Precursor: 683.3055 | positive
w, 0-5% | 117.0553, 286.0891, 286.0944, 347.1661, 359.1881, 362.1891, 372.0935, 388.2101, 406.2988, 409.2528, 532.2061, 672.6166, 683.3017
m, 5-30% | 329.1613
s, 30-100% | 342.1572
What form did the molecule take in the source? [2M+H]+
What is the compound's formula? C17H19N5O3
Formula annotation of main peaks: 342.1572 C17H20N5O3+
Structure, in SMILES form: Cc1cc(C(=O)Nc2cccc(-c3noc(=O)[nH]3)c2)nn1C(C)(C)C
Which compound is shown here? 1-tert-butyl-5-methyl-N-[3-(5-oxo-4,5-dihydro-1,2,4-oxadiazol-3-yl)phenyl]-1H-pyrazole-3-carboxamide
Instrument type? Bruker timsTOF Pro 2
Energy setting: 20 eV
Collision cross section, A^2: 277.1
